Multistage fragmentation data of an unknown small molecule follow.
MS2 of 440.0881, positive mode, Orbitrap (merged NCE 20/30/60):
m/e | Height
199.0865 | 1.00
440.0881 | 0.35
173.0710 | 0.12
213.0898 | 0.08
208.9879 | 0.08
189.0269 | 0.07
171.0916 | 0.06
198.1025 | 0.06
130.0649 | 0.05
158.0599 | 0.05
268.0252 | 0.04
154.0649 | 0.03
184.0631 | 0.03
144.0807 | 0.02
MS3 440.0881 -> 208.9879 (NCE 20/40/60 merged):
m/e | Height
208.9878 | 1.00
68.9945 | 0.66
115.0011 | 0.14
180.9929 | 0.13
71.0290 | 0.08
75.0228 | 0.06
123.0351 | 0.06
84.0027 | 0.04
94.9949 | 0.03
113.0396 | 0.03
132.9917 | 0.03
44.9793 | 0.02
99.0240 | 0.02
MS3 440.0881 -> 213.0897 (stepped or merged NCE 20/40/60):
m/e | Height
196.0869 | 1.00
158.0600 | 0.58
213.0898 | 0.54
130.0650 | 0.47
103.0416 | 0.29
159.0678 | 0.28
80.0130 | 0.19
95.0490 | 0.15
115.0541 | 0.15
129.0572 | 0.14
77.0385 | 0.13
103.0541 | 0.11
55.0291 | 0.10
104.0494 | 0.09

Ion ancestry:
C19H17F3N3O4S+ -(C12H13N3O2)-> C7H4F3O2S+
What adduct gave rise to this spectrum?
[M+H]+
What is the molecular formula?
C19H16F3N3O4S
Best-matching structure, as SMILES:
O=c1ccc(-c2ccccc2)nn1CCNS(=O)(=O)c1ccc(OC(F)(F)F)cc1
